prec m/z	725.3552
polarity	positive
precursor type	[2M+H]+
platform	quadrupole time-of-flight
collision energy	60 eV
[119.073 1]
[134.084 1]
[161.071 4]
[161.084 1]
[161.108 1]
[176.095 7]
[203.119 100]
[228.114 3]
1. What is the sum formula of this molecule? C21H22N4O2
2. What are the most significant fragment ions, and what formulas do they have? 203.119 C12H15N2O+; 161.071 C9H9N2O+
3. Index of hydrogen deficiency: 13
4. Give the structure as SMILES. CC(=O)N1CCc2cc(NC(C)c3nnc(-c4ccc(C)cc4)o3)ccc21
